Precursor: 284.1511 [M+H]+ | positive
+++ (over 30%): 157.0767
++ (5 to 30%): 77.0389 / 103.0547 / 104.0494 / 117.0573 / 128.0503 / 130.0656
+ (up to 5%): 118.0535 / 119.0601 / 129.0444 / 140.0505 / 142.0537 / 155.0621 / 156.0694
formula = C15H17N5O
groups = benzene ring; pyrazole
smiles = CCCc1nnc(NCc2cnn(-c3ccccc3)c2)o1
name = N-[(1-phenyl-1H-pyrazol-4-yl)methyl]-5-propyl-1,3,4-oxadiazol-2-amine
instrument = Bruker timsTOF Pro 2
collision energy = 40 eV
ccs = 172.0
